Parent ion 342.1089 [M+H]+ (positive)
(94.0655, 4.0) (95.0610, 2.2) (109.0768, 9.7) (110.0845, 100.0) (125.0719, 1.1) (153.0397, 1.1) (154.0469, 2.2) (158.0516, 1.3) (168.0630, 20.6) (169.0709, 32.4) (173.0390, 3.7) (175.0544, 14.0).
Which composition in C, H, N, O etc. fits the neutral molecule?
C15H17F2N3O2S
2D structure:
Cc1nn(C)c(C)c1S(=O)(=O)N1CCCc2cc(F)c(F)cc21
Which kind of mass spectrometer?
Bruker timsTOF Pro 2
Energy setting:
40 eV
